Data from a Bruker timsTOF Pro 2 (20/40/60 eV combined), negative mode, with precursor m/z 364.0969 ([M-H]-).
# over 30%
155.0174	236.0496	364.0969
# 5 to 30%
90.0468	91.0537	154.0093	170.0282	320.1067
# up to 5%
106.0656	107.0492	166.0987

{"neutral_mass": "365.1045", "precursor_ion": "C16H18N3O5S-", "fragments": "320.1067 C15H18N3O3S-; 236.0496 C10H10N3O2S-; 170.0282 C7H8NO2S-; 155.0174 C7H7O2S-; 154.0093 C5H4N3OS-; 106.0656 C7H8N-; 91.0537 C7H7-; 90.0468 C7H6-", "neutral_losses": "CO2 (carbon dioxide) to 320.1067", "formula": "C16H19N3O5S", "rdbe": "9", "groups": "carboxylic acid, aniline nitrogen, sulfonamide, benzene ring, pyrazole", "smiles": "Cc1cc(S(=O)(=O)Nc2ccn(C3CCOCC3)n2)ccc1C(=O)O"}
